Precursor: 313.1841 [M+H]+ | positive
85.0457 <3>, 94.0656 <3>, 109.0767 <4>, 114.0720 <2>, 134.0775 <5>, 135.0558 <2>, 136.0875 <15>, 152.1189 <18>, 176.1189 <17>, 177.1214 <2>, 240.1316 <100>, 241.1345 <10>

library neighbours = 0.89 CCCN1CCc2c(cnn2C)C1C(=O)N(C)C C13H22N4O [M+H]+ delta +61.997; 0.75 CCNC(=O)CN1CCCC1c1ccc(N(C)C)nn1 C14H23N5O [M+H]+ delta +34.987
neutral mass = 312.1762
formula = C15H22F2N4O
fragments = 240.1316 C12H16F2N3+, 136.0875 C7H10N3+, 134.0775 C6H10F2N+, 85.0457 C5H6F+
groups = amide, tertiary amine, pyrazole
name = 5-[(3,3-difluorocyclobutyl)methyl]-N,N,1-trimethyl-1H,4H,5H,6H,7H-pyrazolo[4,3-c]pyridine-4-carboxamide
smiles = CN(C)C(=O)C1c2cnn(C)c2CCN1CC1CC(F)(F)C1
instrument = Bruker timsTOF Pro 2
collision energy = 40 eV
ccs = 171.0
